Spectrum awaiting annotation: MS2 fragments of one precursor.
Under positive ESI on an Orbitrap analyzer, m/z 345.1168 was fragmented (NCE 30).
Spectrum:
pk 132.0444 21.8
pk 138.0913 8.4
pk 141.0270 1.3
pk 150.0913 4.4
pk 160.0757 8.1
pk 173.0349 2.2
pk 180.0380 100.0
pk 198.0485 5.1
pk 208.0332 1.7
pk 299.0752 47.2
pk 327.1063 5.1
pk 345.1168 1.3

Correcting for [M+H]+, the parent compound comes out at 345.1168 - 1.0073 = 344.1095 Da.
Accurate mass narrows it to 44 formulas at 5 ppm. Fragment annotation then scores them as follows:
C14H15F3N4O3 -0.3 ppm, 100%
C12H12N10O3 +0.4 ppm, 100%
C18H18FN2O2P +1.5 ppm, 100%
C15H19F2N2O3P -1.8 ppm, 100%
Explained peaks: C14H15F3N4O3 ties C12H12N10O3. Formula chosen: C14H15F3N4O3 (-0.3 ppm, RDBE 8).
Top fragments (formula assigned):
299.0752 C12H10F3N4O2+, loss of ethanol (C2H6O)
180.0380 C5H5F3N3O+, loss of C9H11NO2
160.0757 C10H10NO+, loss of C4H6F3N3O2
138.0913 C8H12NO+, loss of C6H4F3N3O2
132.0444 C8H6NO+, loss of C6H10F3N3O2
Putative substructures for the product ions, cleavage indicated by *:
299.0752 *c1ccccc1NC(=O)Cn1nc(C(F)(F)F)n(C)c1=O
180.0380 *Cn1nc(C(F)(F)F)n(C)c1=O
138.0913 *Nc1ccccc1OCC
132.0444 *CC(=O)Nc1ccccc1*
Verdict: CCOc1ccccc1NC(=O)Cn1nc(C(F)(F)F)n(C)c1=O (formula C14H15F3N4O3).
